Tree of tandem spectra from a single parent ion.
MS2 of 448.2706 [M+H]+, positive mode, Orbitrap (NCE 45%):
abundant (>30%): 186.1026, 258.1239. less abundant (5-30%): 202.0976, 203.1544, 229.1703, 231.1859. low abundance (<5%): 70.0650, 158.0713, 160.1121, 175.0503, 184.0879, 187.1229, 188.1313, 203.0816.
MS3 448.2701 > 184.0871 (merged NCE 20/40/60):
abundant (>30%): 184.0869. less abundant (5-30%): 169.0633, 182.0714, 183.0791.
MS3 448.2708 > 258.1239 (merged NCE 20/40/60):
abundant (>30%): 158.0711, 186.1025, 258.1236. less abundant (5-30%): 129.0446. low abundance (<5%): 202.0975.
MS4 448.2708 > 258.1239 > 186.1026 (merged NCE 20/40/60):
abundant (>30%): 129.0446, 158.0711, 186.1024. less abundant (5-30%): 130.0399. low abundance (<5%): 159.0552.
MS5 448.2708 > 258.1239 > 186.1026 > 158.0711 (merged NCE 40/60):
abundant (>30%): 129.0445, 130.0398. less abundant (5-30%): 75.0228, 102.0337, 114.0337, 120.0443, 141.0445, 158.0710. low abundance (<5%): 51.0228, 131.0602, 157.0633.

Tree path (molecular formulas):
C26H34N5O2+ -(C15H24N2O2)-> C11H10N3+
C26H34N5O2+ -(C12H18N2)-> C14H16N3O2+ -(C3H4O2)-> C11H12N3+ -(C2H4)-> C9H8N3+
{"formula": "C26H33N5O2", "smiles": "CCOC(=O)c1nc(NCCCN2CCN(c3cc(C)ccc3C)CC2)c2ccccc2n1"}
